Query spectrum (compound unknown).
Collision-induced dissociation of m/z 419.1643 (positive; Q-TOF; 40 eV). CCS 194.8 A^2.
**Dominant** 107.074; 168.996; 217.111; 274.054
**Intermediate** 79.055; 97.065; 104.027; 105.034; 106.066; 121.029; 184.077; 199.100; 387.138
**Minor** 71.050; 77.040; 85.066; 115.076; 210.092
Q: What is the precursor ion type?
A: [M+H]+
Q: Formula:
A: C21H26N2O5S
Q: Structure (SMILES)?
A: COCC(NC(=O)c1cccc(S(=O)(=O)N(C)c2ccccc2)c1)C1CCCO1
